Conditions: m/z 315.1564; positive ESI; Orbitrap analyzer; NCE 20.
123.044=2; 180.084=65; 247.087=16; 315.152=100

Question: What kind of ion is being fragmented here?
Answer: [M+H]+
Question: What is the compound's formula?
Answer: C15H18N6O2
Question: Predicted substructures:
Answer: amide, pyrrolidine, pyrimidine
Question: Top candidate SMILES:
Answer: O=C(COc1ncccn1)NCc1nccc(N2CCCC2)n1
